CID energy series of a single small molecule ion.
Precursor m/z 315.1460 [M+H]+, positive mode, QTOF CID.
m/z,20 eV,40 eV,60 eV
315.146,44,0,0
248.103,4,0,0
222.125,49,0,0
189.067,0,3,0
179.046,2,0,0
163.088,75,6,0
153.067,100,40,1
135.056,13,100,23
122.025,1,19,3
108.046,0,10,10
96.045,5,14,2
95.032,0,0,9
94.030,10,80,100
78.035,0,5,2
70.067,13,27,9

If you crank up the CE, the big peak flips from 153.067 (C7H9N2O2+) to 94.030 (C5H4NO+).
Q: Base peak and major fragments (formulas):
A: 222.125 C11H16N3O2+, 163.088 C9H11N2O+, 153.067 C7H9N2O2+, 135.056 C7H7N2O+, 122.025 C6H4NO2+, 108.046 C6H6NO+, 96.045 C5H6NO+, 94.030 C5H4NO+
Q: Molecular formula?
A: C16H18N4O3
Q: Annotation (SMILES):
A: CNC(=O)c1cc(OC2CCN(C(=O)c3ccc[nH]3)C2)ccn1
Q: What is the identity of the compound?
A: N-methyl-4-{[1-(1H-pyrrole-2-carbonyl)pyrrolidin-3-yl]oxy}pyridine-2-carboxamide
